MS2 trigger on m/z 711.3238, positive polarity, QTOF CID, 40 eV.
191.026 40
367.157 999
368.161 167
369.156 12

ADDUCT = [2M+Na]+
NEUTRAL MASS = 344.1671
FORMULA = C18H24N4OS
RDBE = 9
GROUPS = aniline nitrogen; urea; benzene ring; piperazine; thiazole
SMILES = C(CNC(=O)N1CCN(c2ccccc2C)CC1)c1ncc(C)s1
NAME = N-[2-(5-methyl-1,3-thiazol-2-yl)ethyl]-4-(2-methylphenyl)piperazine-1-carboxamide
